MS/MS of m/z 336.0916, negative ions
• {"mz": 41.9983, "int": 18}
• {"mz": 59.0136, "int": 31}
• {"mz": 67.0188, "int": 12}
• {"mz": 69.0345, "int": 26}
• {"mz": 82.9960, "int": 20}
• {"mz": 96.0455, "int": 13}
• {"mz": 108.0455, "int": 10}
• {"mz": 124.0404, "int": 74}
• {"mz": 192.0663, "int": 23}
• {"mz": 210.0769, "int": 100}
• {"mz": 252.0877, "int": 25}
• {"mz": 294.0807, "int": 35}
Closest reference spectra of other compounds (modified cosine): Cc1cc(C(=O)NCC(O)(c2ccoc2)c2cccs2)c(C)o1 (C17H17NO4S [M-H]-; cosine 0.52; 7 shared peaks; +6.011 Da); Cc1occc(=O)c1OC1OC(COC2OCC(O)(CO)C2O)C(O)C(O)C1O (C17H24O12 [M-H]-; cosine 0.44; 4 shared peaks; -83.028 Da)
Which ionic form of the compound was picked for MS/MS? [M-H]-
Neutral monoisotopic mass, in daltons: 337.0984
Identify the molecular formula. C16H19NO5S
Ion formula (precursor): C16H18NO5S-
Key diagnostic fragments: 59.0136 = acetate or sugar cross-ring ion, 41.9983 = cyanate
Contained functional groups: ester, amide, alcohol, furan, thiophene
What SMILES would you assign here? CC(=O)OC(C)(C)C(=O)NCC(O)(c1ccco1)c1cccs1
Instrument: Orbitrap ID-X, MSn scans merged into one pseudo-MS2
CE: stepped or merged NCE 15/20/40/60
